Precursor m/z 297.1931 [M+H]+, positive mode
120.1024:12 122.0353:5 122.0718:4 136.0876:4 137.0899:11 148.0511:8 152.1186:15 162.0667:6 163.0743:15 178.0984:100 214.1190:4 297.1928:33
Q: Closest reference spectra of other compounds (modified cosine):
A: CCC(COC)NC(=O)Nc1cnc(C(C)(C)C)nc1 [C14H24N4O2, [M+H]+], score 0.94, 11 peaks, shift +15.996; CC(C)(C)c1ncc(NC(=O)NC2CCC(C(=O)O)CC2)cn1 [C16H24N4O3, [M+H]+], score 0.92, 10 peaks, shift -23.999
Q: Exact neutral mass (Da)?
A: 296.1848
Q: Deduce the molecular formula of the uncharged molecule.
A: C14H24N4O3
Q: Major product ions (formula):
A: 178.0984 C9H12N3O+, 152.1186 C8H14N3+, 120.1024 C5H14NO2+
Q: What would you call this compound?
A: 1-(2-tert-butylpyrimidin-5-yl)-3-(1-hydroxy-4-methoxybutan-2-yl)urea
Q: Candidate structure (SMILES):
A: COCCC(CO)NC(=O)Nc1cnc(C(C)(C)C)nc1
Q: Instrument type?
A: Bruker timsTOF Pro 2
Q: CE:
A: 20/40/60 eV combined
Q: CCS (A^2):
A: 178.3
